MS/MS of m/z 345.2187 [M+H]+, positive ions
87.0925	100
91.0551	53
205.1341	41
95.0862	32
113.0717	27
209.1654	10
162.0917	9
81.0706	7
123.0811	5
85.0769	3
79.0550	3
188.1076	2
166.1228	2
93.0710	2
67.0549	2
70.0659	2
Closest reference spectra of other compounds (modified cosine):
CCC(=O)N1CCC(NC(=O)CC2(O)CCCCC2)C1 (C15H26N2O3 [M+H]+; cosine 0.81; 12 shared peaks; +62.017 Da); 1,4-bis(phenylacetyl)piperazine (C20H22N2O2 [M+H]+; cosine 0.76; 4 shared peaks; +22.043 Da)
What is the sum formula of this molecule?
C20H28N2O3
Assign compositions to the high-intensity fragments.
205.1341 C12H17N2O+; 113.0717 C5H9N2O+; 95.0862 C7H11+; 91.0551 C7H7+; 87.0925 C4H11N2+
Do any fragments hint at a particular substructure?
91.0551 = benzyl/tropylium
What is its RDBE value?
8
Best-matching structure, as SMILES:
O=C(Cc1ccccc1)N1CCN(C(=O)CC2(O)CCCCC2)CC1
Annotated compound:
2-(1-hydroxycyclohexyl)-1-[4-(2-phenylacetyl)piperazin-1-yl]ethan-1-one
Which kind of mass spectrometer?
Bruker timsTOF Pro 2
Collision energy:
40 eV
